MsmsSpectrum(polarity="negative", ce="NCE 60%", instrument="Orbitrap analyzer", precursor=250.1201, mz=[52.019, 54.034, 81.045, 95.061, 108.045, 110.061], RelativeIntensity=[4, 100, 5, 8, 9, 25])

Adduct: [M-H]-
Formula: C12H17N3O3
Smiles: Cc1cc(C(=O)N2CCCCC2C(=O)O)n(C)n1
